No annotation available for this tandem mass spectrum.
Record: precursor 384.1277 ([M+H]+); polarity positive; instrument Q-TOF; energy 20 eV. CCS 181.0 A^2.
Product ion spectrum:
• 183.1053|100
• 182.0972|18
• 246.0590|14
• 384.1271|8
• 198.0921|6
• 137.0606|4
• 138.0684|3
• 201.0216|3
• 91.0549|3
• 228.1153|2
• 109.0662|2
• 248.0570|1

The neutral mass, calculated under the [M+H]+ assumption, is 384.1277 - 1.0073 = 383.1204 Da.
Formula: C21H21NO4S, +3.4 ppm, RDBE 12 (one of 124 candidates at 10 ppm).
Candidate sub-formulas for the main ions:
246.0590 C13H12NO2S+, loss of C8H10O2
182.0972 C13H12N+, loss of C8H10O4S
138.0684 C8H10O2+, loss of C13H12NO2S
137.0606 C8H9O2+, loss of C13H13NO2S
Interpreted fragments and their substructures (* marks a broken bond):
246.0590 *S(=O)(=O)Nc1ccccc1Cc1ccccc1
182.0972 *Nc1ccccc1Cc1ccccc1
138.0684 *c1cc(OC)ccc1OC
137.0606 *c1cc(OC)ccc1OC
ID: COc1ccc(OC)c(S(=O)(=O)Nc2ccccc2Cc2ccccc2)c1  FORMULA: C21H21NO4S
